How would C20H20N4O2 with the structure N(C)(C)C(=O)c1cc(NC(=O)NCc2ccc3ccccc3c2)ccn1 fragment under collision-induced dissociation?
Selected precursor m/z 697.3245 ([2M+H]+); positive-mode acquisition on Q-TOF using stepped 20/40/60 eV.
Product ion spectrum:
m/z (Th) & RelativeIntensity \\
93.0452 & 20 \\
121.0404 & 58 \\
141.0703 & 39 \\
166.0982 & 367 \\
192.0777 & 210 \\
349.1660 & 999 \\
